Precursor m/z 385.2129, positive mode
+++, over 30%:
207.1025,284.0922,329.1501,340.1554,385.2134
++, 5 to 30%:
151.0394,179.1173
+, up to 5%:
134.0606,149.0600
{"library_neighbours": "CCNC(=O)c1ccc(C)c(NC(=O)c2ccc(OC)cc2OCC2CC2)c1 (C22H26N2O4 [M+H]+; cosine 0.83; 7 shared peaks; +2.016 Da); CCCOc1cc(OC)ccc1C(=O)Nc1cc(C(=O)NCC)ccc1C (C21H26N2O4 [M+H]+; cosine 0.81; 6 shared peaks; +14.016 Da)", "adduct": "[M+H]+", "candidate_formulas": "C22H28N2O4 (+1.9 ppm), C10H25F5N8O2 (+9.3 ppm), C19H38Cl2OS (+9.3 ppm); 65 CHNOPSFCl formulas within 10 ppm", "formula": "C22H28N2O4", "name": "N-ethyl-3-[4-methoxy-2-(2-methylpropoxy)benzamido]-4-methylbenzamide", "smiles": "CCNC(=O)c1ccc(C)c(NC(=O)c2ccc(OC)cc2OCC(C)C)c1", "instrument": "Bruker timsTOF Pro 2", "collision_energy": "20 eV", "ccs": "201.3"}
